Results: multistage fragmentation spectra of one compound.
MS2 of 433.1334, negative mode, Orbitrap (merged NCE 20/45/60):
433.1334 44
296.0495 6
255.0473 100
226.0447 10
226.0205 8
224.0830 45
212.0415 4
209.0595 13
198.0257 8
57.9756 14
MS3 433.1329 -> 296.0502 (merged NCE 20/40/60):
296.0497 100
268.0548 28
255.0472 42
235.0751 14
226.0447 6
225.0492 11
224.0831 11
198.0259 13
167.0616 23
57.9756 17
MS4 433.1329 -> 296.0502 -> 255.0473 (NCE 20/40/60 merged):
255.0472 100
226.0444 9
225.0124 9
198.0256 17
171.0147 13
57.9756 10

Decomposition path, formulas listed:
C23H21N4O3S- -(C8H11NO)-> C15H10N3O2S- -(C2HO)-> C13H9N3OS-
ADDUCT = [M-H]-
FORMULA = C23H22N4O3S
SMILES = COc1ccccc1CNC(=O)CSc1nc2c(-c3ccccc3)c[nH]c2c(=O)n1C
